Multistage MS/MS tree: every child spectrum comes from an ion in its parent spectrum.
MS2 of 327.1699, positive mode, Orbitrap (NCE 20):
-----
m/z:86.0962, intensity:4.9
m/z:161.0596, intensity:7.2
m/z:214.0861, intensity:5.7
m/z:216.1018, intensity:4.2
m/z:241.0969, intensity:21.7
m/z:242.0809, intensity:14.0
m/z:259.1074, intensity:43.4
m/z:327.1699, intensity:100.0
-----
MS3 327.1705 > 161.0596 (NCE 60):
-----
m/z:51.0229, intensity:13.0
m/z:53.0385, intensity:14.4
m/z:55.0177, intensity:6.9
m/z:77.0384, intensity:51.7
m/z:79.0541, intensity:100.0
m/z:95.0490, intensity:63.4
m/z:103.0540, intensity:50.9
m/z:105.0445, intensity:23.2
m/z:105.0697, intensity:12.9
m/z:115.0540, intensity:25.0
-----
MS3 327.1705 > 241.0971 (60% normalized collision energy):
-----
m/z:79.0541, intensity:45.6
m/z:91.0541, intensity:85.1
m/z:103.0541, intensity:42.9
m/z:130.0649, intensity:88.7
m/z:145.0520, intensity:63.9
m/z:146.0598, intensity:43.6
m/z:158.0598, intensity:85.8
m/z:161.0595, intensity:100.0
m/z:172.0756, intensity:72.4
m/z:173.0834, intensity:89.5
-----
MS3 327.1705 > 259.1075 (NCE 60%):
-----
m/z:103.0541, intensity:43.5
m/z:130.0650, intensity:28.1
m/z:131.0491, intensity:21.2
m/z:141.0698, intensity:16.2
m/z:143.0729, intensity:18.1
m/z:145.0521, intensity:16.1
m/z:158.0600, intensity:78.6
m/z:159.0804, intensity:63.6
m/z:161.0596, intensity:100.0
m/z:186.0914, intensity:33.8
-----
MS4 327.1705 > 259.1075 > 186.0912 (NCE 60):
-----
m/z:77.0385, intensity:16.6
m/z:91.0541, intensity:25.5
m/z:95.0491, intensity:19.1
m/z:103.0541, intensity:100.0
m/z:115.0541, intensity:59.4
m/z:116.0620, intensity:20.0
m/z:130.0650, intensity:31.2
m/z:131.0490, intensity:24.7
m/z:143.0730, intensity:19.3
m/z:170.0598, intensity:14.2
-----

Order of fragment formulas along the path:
C19H23N2O3+ -(C5H10O)-> C14H13N2O2+
C19H23N2O3+ -(C5H8)-> C14H15N2O3+ -(C2H3NO2)-> C12H12NO+
Adduct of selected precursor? [M+H]+. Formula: C19H22N2O3. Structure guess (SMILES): CC1Cc2cc(-c3cc(CC(=O)NC4CCCC4)no3)ccc2O1.
